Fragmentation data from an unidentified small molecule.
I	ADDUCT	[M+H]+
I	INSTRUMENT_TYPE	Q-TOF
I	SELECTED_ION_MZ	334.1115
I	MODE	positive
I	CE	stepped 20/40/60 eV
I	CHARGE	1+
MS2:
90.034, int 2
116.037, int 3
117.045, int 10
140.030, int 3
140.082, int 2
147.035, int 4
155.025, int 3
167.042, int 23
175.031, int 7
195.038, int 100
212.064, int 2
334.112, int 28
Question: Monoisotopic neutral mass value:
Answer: 333.1037
Question: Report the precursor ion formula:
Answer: C15H14F2N5O2+
Question: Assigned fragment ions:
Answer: 167.042 C8H5F2N2+, 147.035 C8H4FN2+, 117.045 C7H5N2+
Question: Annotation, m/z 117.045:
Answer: C7H5N2+
Question: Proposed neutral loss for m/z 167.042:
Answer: C7H9N3O2
Question: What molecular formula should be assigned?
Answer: C15H13F2N5O2
Question: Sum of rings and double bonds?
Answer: 11
Question: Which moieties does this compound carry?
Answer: lactam, benzene ring, imidazole
Question: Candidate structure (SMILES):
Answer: O=C1CCC(c2noc(-c3cccc4[nH]c(C(F)F)nc34)n2)CN1
